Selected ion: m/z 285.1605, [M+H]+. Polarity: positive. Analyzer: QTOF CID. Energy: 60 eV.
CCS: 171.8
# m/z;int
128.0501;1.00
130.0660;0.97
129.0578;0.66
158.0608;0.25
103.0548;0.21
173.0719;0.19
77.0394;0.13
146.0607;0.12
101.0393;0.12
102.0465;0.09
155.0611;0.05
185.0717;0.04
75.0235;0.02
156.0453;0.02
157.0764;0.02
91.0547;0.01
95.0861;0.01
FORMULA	C17H20N2O2
SMILES	O=C(NCC1(CO)CCCC1)c1cnc2ccccc2c1
